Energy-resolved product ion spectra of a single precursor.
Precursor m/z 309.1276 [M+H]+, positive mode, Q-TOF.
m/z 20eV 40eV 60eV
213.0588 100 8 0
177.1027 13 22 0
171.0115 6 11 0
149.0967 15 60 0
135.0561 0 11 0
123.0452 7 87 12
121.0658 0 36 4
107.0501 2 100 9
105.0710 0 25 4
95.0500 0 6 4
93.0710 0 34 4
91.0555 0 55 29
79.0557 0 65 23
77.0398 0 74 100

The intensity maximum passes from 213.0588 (C10H13O3S+) at low energy to 77.0398 (C6H5+) at high energy.
Peak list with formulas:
213.0588 C10H13O3S+, 171.0115 C7H7O3S+, 149.0967 C10H13O+, 121.0658 C8H9O+, 107.0501 C7H7O+, 105.0710 C8H9+, 93.0710 C7H9+, 91.0555 C7H7+
Anyone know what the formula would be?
C15H20N2O3S
Elucidated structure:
CCCOc1ccc(S(=O)(=O)n2nc(C)cc2C)cc1C
